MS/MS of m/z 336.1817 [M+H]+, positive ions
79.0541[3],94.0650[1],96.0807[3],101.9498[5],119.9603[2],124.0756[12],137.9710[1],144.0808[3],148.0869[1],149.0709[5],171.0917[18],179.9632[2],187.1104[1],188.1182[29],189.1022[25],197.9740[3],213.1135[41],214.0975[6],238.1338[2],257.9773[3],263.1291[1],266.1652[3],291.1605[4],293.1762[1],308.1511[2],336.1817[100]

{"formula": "C19H21N5O", "precursor_ion": "C19H22N5O+", "fragments": "188.1182 C11H14N3+; 171.0917 C11H11N2+; 149.0709 C8H9N2O+", "smiles": "Cc1cc(C)c2nc(Nc3nc(=O)c4c([nH]3)CCCC4)nc(C)c2c1", "instrument": "Orbitrap ID-X", "collision_energy": "NCE 20/60 merged"}
